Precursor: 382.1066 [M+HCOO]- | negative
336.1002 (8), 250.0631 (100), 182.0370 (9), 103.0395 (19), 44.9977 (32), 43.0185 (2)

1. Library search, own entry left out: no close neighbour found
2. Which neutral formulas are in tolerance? C17H20ClNO4 (+0.9 ppm), C16H12FN7O (-1.0 ppm), C19H11N7 (+2.4 ppm), C14H21ClFNO5 (-2.5 ppm); 33 CHNOPSFCl formulas within 5 ppm
3. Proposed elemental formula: C17H20ClNO4
4. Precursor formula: C18H21ClNO6-
5. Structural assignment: OC(CCNC(=O)C(C)(C)Oc1ccc(Cl)cc1)c1ccco1
6. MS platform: Orbitrap ID-X
7. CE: NCE 20%
